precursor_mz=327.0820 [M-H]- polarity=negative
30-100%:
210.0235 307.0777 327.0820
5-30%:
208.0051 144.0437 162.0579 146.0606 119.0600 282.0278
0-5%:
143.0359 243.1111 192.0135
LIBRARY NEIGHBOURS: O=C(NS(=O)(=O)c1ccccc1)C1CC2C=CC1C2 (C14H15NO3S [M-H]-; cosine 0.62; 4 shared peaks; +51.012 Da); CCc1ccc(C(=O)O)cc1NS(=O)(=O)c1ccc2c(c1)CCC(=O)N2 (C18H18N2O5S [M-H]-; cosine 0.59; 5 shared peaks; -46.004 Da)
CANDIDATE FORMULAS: C14H17FN2O4S (-0.1 ppm), C14H14F6O2 (-1.6 ppm), C9H21ClN6OS2 (-4.3 ppm), C9H15ClF2N6O3 (+9.3 ppm), C7H17ClF4N6S (+10.0 ppm); 79 CHNOPSFCl formulas within 10 ppm
FORMULA: C14H17FN2O4S
FRAGMENTS: 307.0777 C14H15N2O4S-; 282.0278 C12H9FNO4S-; 210.0235 C9H8NO3S-; 146.0606 C9H8NO-
GROUPS: lactam, alcohol, sulfonamide, benzene ring, pyrrolidine
SMILES: O=C1NCCc2ccc(S(=O)(=O)N3CC(F)CC3CO)cc21
INSTRUMENT: Bruker timsTOF Pro 2
COLLISION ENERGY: 20/40/60 eV combined
CCS: 172.0
